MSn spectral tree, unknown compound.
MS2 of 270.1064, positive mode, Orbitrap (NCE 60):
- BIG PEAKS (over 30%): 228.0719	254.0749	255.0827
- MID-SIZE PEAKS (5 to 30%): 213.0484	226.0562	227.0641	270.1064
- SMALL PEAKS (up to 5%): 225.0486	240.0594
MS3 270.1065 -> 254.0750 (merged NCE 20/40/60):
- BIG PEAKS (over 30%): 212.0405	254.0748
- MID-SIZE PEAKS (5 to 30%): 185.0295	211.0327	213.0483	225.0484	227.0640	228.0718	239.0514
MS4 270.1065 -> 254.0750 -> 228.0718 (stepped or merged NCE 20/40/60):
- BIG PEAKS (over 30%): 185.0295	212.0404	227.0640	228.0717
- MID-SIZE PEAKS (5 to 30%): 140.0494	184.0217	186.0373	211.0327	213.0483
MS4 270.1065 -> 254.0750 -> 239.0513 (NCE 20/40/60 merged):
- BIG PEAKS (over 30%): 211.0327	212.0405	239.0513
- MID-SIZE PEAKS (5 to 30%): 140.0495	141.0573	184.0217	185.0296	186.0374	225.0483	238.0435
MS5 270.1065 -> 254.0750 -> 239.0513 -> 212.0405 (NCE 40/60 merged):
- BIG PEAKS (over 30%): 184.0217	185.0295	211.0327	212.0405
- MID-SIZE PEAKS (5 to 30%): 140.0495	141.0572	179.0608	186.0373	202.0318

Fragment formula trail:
C15H16N3S+ -(CH4)-> C14H12N3S+ -(CN)-> C13H12N2S+
C15H16N3S+ -(CH4)-> C14H12N3S+ -(CH3)-> C13H9N3S+ -(CHN)-> C12H8N2S+
Q: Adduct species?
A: [M]+
Q: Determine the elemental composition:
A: C15H16N3S+
Q: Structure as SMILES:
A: CNc1ccc2nc3ccc(=[N+](C)C)cc-3sc2c1
